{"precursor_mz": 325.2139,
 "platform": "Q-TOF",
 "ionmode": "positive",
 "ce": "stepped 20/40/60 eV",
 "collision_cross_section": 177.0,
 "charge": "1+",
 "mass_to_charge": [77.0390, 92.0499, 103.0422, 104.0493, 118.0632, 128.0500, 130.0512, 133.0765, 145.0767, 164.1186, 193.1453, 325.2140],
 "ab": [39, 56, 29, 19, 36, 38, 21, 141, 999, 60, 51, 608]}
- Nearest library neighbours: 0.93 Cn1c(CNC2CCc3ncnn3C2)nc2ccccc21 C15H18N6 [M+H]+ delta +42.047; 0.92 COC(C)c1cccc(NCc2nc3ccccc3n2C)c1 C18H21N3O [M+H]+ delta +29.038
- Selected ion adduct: [M+H]+
- Theoretical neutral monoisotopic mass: 324.2062
- Top-ranked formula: C18H24N6
- Substructure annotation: secondary amine; benzene ring; imidazole
- Structure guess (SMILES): CC(C)c1nc2n(n1)CC(NCc1nc3ccccc3n1C)CC2
